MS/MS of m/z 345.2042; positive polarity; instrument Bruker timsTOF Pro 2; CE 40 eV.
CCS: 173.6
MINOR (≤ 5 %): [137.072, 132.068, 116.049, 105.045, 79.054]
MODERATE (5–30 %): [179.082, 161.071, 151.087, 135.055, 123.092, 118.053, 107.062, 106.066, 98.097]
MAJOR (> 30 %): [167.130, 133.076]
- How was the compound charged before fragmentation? [M+H]+
- MolecularFormula: C17H24N6O2
- SMILES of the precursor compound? O=C(c1c[nH]nc1C1CCOCC1)N1CCCC(Cn2ccnn2)C1
